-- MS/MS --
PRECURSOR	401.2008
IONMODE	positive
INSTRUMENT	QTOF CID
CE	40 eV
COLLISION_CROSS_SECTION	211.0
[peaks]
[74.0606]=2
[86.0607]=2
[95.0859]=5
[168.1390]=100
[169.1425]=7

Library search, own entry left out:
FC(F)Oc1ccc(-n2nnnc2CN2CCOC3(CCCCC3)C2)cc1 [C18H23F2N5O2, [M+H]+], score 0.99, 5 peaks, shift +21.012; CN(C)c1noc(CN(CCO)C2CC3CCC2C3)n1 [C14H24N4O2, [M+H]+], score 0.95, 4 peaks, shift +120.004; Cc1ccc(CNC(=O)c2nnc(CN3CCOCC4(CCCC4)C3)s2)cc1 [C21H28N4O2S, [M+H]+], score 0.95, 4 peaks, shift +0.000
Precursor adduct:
[M+H]+
Mass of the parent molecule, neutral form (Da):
400.1933
Identify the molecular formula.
C21H28N4O2S
Give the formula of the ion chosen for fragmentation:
C21H29N4O2S+
Interpreted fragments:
168.1390 C10H18NO+, 95.0859 C7H11+
Structural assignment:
Cc1ccc(CNC(=O)c2nnc(CN3CCOC4(CCCCC4)C3)s2)cc1
